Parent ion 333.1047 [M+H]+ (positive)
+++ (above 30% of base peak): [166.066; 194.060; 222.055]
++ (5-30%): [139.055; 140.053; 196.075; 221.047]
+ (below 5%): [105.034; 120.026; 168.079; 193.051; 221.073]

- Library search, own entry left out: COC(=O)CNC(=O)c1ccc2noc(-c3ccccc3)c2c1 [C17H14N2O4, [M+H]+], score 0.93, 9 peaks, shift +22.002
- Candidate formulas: C17H14F2N2O3 (+0.5 ppm), C11H25ClN2O3S2 (-6.3 ppm), C15H13F5N2O (+7.9 ppm); 81 CHNOPSFCl formulas within 10 ppm
- Chemical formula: C17H14F2N2O3
- Groups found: amide, alcohol, benzene ring
- Identify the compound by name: N-(2,2-difluoro-3-hydroxypropyl)-3-phenyl-2,1-benzoxazole-5-carboxamide
- Propose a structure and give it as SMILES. O=C(NCC(F)(F)CO)c1ccc2noc(-c3ccccc3)c2c1
- MS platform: Bruker timsTOF Pro 2
- Collision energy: 40 eV
- Collision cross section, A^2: 179.4
